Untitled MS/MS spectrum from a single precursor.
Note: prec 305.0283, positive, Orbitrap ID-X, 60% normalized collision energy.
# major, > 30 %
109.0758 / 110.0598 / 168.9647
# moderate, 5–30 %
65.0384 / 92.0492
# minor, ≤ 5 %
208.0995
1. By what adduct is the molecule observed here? [M+H]+
2. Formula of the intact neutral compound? C14H13BrN2O
3. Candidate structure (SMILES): Cc1cccc(NC(=O)Cc2ccc(Br)cc2)n1
